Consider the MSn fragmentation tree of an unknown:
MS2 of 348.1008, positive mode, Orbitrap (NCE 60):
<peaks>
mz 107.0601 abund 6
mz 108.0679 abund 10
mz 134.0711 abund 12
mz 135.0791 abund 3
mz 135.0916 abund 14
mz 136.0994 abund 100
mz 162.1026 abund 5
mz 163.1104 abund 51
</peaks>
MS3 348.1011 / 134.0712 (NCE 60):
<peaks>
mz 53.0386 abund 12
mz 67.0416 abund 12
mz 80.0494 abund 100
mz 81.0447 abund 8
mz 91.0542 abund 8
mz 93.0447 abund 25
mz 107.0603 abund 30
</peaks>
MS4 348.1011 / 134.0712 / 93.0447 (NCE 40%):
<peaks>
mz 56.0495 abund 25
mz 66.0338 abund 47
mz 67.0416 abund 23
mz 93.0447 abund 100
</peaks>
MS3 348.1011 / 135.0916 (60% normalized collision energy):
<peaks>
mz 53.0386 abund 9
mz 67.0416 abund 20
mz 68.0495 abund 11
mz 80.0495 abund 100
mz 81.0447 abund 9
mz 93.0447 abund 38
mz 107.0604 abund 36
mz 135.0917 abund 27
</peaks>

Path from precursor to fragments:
C16H18N3O4S+, minus C9H10O4S gives C7H8N3+, minus C2H3N gives C5H5N2+
C16H18N3O4S+, minus C8H7NO4S gives C8H11N2+
{"adduct": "[M+H]+", "formula": "C16H17N3O4S", "smiles": "O=S(=O)(Nc1ccc(N2CCCC2)nc1)c1cccc2c1OCO2"}
